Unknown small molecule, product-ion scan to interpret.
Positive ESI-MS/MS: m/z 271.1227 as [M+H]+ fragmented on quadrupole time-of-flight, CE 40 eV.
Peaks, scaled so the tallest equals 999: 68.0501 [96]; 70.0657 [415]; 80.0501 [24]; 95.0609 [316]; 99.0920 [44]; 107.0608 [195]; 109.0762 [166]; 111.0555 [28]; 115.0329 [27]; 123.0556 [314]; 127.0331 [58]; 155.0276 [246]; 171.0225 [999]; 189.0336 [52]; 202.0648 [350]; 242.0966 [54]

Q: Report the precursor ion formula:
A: C11H19N4O2S+
Q: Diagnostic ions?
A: 70.0657 = pyrrolinium (proline/pyrrolidine immonium)
Q: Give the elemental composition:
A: C11H18N4O2S
Q: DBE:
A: 5
Q: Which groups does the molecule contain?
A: secondary amine, sulfonamide, pyrrolidine, imidazole
Q: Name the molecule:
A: N-methyl-N-(pyrrolidin-3-yl)-5H,6H,7H-pyrrolo[1,2-a]imidazole-3-sulfonamide
Q: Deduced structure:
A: CN(C1CCNC1)S(=O)(=O)c1cnc2n1CCC2
